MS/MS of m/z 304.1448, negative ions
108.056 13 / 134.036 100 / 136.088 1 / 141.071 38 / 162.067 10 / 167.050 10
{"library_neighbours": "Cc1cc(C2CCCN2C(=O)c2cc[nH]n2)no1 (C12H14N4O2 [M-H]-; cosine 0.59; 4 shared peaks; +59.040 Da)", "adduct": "[M-H]-", "candidate_formulas": "C14H19F4N3 (+1.9 ppm), C19H19N3O (-2.4 ppm), C11H21ClFN7 (-3.4 ppm), C13H24ClF4N (-4.1 ppm), C13H24ClN3O3 (+4.8 ppm); 10 CHNOPSFCl formulas within 5 ppm", "formula": "C19H19N3O", "groups": "amide, benzene ring, pyrazole", "name": "CDK5 inhibitor 20-223", "smiles": "O=C(Cc1ccc2ccccc2c1)Nc1cc(C2CCC2)[nH]n1", "instrument": "Orbitrap ID-X", "collision_energy": "NCE 60"}
